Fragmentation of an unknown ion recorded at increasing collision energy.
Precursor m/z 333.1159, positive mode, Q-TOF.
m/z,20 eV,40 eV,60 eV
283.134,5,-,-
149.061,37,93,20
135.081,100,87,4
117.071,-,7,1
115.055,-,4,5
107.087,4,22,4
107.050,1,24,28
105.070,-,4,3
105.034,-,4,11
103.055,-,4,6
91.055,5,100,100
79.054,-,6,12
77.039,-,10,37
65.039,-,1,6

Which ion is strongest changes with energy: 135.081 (C9H11O+) at the low end, 91.055 (C7H7+) at the high end.
Adduct	[M+H]+
Fragments	149.061 C9H9O2+; 135.081 C9H11O+; 107.087 C8H11+; 107.050 C7H7O+; 105.034 C7H5O+; 91.055 C7H7+; 79.054 C6H7+; 77.039 C6H5+
Formula	C18H20O4S
Smiles	CCOc1ccccc1CS(=O)Cc1cccc2c1OCCO2
